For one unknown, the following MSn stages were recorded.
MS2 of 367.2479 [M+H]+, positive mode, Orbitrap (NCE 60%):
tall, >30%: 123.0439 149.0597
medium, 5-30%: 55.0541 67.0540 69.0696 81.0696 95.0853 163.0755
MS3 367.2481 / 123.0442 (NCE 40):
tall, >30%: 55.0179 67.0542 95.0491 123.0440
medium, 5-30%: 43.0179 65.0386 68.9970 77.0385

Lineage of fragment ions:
C21H35O5+, minus C14H28O3 gives C7H7O2+
1. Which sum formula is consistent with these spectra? C21H34O5
2. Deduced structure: CC(=O)OC(CCCCCCCCCC(C)O)Cc1cc(O)cc(O)c1
3. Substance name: [(2R,12S)-1-(3,5-dihydroxyphenyl)-12-hydroxytridecan-2-yl] acetate
